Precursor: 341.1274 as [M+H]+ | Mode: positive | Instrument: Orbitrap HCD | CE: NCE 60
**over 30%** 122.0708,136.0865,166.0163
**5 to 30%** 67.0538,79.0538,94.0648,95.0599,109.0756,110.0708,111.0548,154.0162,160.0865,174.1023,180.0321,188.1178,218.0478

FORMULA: C17H17ClN6
SMILES: Cc1ccnc(N2CC3CN(c4ncc(C#N)cc4Cl)CC3C2)n1
